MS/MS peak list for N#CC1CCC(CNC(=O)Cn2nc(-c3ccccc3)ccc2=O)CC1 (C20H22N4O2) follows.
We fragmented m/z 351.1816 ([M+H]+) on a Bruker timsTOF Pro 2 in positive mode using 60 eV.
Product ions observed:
185.071 : 74 <C11H9N2O+>, 184.064 : 16 <C11H8N2O+>, 157.077 : 100 <C10H9N2+>, 157.066 : 16, 142.066 : 16, 140.050 : 25, 130.066 : 93, 128.063 : 45, 128.050 : 19, 127.055 : 16, 117.058 : 12, 115.055 : 17, 106.066 : 24 <C7H8N+>, 77.040 : 14 <C6H5+>
